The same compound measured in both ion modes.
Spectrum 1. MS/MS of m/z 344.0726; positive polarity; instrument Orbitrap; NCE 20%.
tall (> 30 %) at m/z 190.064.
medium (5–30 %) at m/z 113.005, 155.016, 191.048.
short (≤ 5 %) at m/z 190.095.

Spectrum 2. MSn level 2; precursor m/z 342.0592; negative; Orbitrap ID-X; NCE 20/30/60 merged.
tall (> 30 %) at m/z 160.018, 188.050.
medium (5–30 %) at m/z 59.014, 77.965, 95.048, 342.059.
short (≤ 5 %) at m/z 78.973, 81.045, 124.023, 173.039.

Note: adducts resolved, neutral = 343.0653 from 344.0726 as [M+H]+; 343.0665 from 342.0592 as [M-H]-.
Formula: C13H17N3O4S2
Fragments: from the [M-H]- precursor, 188.050 C6H10N3O2S-, 173.039 C6H9N2O2S-, 59.014 C2H3O2-
Smiles: CCn1cc(S(=O)(=O)NC(CC(=O)O)c2ccsc2)nc1C
